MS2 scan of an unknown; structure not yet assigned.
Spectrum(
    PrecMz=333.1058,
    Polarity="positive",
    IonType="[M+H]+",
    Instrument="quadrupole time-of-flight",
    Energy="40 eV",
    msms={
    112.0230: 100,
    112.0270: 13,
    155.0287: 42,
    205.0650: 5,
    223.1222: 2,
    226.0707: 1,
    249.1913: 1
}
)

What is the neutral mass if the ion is [M+H]+? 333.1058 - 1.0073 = 332.0985 Da.
81 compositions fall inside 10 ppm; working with C12H20N4O3S2 (+2.5 ppm; RDBE 5).
Explained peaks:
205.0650 C7H13N2O3S+, loss of C5H8N2S
155.0287 C6H7N2OS+, loss of C6H14N2O2S
112.0230 C5H6NS+, loss of C7H15N3O3S
Pretty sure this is CCS(=O)(=O)N1CCN(C(=O)NCc2nc(C)cs2)CC1 - formula checks out as C12H20N4O3S2.
